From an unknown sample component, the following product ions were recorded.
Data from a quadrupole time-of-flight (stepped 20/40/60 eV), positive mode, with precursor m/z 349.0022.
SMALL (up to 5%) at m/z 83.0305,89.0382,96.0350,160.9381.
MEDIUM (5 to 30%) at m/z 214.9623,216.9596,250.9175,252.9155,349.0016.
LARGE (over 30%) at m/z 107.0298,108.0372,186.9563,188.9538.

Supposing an [M+H]+ ion, M works out to 349.0022 - 1.0073 = 347.9949 Da.
Allowing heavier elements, C12H14BrFN2O2S fits at +1.7 ppm (RDBE 6).
Observed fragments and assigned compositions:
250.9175 C7H5BrFO2S+, loss of C5H10N2
186.9563 C7H5BrF+, loss of C5H10N2O2S
108.0372 C7H5F+, loss of C5H10BrN2O2S
107.0298 C7H4F+, loss of C5H11BrN2O2S
In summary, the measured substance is c1(F)cc(C)c(S(=O)(=O)N(C)C(C)CC#N)cc1Br, of composition C12H14BrFN2O2S.
